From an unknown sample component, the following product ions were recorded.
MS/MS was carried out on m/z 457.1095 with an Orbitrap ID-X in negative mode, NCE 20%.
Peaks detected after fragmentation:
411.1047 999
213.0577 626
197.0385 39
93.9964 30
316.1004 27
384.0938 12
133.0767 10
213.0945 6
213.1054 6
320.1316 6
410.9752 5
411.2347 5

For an [M+HCOO]- ion, the uncharged species has mass 457.1095 - 44.9982 = 412.1113 Da.
Formula: C19H17FN6O2S, -1.2 ppm, RDBE 14 (one of 113 candidates at 5 ppm).
What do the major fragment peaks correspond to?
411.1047 C19H16FN6O2S-, loss of formic acid from the adduct (CH2O2)
197.0385 C8H9N2O2S-, loss of C12H9FN4O2
93.9964 CH4NO2S-, loss of C19H14FN5O2
Each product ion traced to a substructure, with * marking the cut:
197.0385 *NCc1ccc(S(=O)(=O)NC)cc1
93.9964 *S(=O)(=O)NC
Spectrum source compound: CNS(=O)(=O)c1ccc(CNc2ccc3nnc(-c4ccccc4F)n3n2)cc1, C19H17FN6O2S.
